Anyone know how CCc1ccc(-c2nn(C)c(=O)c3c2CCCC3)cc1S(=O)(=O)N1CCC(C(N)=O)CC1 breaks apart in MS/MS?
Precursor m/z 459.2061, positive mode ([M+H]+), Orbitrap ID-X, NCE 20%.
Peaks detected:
267.1490	3 C17H19N2O+
360.1372	4 C18H22N3O3S+
414.1845	35 C22H28N3O3S+
442.1795	15 C23H28N3O4S+
459.2058	100 C23H31N4O4S+
